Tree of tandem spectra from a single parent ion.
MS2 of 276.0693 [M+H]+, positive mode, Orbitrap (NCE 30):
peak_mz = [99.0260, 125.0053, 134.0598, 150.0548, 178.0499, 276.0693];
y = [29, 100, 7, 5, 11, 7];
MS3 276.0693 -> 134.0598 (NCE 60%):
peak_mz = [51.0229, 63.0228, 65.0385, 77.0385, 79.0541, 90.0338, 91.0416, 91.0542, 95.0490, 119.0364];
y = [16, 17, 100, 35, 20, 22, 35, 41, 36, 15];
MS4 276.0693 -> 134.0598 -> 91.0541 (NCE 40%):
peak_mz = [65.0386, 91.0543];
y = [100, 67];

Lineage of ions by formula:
C14H14NO3S+ -(C6H6O2S)-> C8H8NO+ -(CHNO)-> C7H7+
formula: C14H13NO3S
smiles: Cc1cc(NC(=O)c2cscc2C)ccc1C(=O)O
